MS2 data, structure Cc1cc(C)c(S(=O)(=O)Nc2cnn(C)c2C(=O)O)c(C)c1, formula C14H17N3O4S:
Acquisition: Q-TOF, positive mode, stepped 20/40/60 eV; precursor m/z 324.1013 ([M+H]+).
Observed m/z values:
77.040 / 2% | 91.055 / 10% | 96.056 / 30% | 97.064 / 23% | 104.062 / 3% | 105.070 / 8% | 106.078 / 6% | 119.086 / 23% | 124.051 / 2% | 139.058 / 12% | 158.096 / 3% | 160.112 / 5% | 167.053 / 16% | 185.063 / 18% | 204.008 / 2% | 212.074 / 2% | 216.150 / 24% | 280.112 / 32% | 324.102 / 100%
